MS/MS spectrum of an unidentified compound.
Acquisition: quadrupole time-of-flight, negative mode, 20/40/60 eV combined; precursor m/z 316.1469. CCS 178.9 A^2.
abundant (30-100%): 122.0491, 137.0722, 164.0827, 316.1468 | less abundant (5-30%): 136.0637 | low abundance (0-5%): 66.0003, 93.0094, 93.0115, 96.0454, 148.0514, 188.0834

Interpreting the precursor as [M-H]- gives M = 316.1469 + 1.0073, i.e. 317.1542 Da.
Formula: C17H20FN3O2, +0.7 ppm, RDBE 9 (one of 30 candidates at 10 ppm).
Top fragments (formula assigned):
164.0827 C8H10N3O-, loss of C9H9FO
137.0722 C7H9N2O-, loss of C10H10FNO
136.0637 C7H8N2O-, loss of C10H11FNO
122.0491 C6H6N2O-, loss of C11H13FNO
93.0094 C4HN2O-, loss of C13H18FNO
The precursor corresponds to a C17H20FN3O2 species with structure N1(Cc2nc(O)cc(CC)n2)CC(O)CC1c1cccc(F)c1.
Remember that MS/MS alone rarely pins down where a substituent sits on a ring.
